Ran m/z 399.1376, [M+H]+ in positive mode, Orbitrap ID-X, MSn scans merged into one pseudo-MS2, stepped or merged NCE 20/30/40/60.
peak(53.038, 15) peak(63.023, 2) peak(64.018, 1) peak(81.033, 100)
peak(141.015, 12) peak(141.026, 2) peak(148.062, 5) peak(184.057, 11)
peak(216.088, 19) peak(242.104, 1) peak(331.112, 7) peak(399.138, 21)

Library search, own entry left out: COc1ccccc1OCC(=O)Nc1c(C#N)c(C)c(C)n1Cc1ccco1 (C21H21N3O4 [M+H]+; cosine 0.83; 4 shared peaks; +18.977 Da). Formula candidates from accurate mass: C19H16F2N6O2 (+0.1 ppm), C21H22N2O4S (+0.7 ppm), C13H27Cl2F3N4S (+4.4 ppm), C12H22N4O11 (+4.6 ppm); 81 CHNOPSFCl formulas within 5 ppm. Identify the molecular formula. C19H16F2N6O2. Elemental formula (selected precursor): C19H17F2N6O2+. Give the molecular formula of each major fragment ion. 331.112 C15H13F2N6O+; 216.088 C10H10N5O+; 184.057 C9H8F2NO+; 148.062 C6H6N5+; 141.015 C7H3F2O+; 81.033 C5H5O+; 53.038 C4H5+. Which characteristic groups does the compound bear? amide, benzene ring, furan, pyrazole, pyrimidine, aryl fluoride. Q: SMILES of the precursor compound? O=C(NCCn1ncc2c(NCc3ccco3)ncnc21)c1ccc(F)cc1F. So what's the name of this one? 2,4-difluoro-N-(2-(4-((furan-2-ylmethyl)amino)-1H-pyrazolo(3,4-d)pyrimidin-1-yl)ethyl)benzamide.
